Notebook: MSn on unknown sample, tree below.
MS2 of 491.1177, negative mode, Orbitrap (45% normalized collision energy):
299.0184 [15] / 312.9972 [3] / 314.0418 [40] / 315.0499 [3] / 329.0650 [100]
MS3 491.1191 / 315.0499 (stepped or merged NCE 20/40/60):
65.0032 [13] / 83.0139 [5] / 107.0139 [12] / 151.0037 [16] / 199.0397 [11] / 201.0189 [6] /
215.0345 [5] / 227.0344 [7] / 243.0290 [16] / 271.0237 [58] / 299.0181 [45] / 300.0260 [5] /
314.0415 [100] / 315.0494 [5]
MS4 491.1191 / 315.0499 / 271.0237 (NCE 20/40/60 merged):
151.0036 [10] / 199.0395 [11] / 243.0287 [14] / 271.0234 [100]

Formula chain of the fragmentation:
C23H23O12-, minus C7H12O5 gives C16H11O7-, minus C2H4O gives C14H7O6-
Adduct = [M-H]-
Formula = C23H24O12
Class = Flavonoid glycosides
Np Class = Shikimates and Phenylpropanoids > Flavonoids
Smiles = COc1cc(-c2cc(=O)c3c(OC4OC(CO)C(O)C(O)C4O)cc(O)cc3o2)cc(OC)c1O
Name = Tricin 5-glucoside
Reported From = Oryza sativa, Vellozia lilacina, Vellozia glabra, Vellozia epidendroides and others
